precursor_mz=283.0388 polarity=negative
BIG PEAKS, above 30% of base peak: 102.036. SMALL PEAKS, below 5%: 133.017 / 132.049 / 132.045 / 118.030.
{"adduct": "[M-H]-", "neutral_mass": "284.0467", "formula": "C11H12N2O5S", "name": "2-(N-methyl-4-cyano-2-methoxybenzenesulfonamido)acetic acid", "smiles": "COc1cc(C#N)ccc1S(=O)(=O)N(C)CC(=O)O", "instrument": "Bruker timsTOF Pro 2", "collision_energy": "40 eV", "ccs": "157.0"}
